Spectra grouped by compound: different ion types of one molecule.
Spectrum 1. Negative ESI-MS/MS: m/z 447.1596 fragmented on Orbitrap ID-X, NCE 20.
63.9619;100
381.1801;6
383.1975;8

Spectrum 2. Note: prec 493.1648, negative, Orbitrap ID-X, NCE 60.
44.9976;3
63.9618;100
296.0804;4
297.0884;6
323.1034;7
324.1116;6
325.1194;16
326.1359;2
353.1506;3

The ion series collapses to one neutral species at 448.1669 from 447.1596 as [M-H]-, 448.1666 from 493.1648 as [M+HCOO]-.
Proposed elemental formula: C22H28N2O6S
For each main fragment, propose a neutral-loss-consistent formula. from the [M-H]- precursor, 383.1975 C22H27N2O4-; 63.9619 O2S-
Molecular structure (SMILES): CCOc1cc(C(=O)Nc2ccc(N3CCCS3(=O)=O)cc2)cc(OCC)c1OCC
